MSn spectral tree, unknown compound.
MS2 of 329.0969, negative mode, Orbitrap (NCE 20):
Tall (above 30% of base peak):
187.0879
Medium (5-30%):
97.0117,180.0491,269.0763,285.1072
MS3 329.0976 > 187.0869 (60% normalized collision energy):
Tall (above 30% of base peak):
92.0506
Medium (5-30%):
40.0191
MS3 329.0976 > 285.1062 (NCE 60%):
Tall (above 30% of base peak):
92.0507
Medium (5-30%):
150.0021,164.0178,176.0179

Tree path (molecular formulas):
C17H17N2O3S- -(C6H6O2S)-> C11H11N2O-
C17H17N2O3S- -(CO2)-> C16H17N2OS-
Adduct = [M-H]-
Formula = C17H18N2O3S
Smiles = CN(Cc1ccsc1C(=O)O)C1CCN(c2ccccc2)C1=O
